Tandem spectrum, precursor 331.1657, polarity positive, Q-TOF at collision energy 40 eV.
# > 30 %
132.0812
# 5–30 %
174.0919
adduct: [M+H]+
formula: C18H22N2O4
smiles: CC(=O)N1CCc2ccccc2C1CC(=O)N(CC(=O)O)C1CC1
